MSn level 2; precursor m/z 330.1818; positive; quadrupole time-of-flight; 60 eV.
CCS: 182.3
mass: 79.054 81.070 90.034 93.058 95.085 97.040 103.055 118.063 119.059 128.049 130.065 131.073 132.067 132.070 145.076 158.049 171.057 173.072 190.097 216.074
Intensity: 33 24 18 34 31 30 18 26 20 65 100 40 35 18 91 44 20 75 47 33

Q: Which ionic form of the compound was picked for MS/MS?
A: [M+H]+
Q: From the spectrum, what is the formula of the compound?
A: C18H23N3O3
Q: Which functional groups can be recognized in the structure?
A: amide, alcohol, benzene ring, imidazole
Q: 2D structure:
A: Cc1c[nH]c(=O)n1-c1cccc(NC(=O)CC2(O)CCCCC2)c1
